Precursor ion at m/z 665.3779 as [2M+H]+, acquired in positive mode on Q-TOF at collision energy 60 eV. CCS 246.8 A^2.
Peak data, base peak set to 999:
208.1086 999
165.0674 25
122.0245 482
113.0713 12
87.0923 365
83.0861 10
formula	C17H24N4O3
precursor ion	C34H49N8O6+
smiles	O=C(NC1CCCCC1)N1CCN(C(=O)c2ccc(O)nc2)CC1
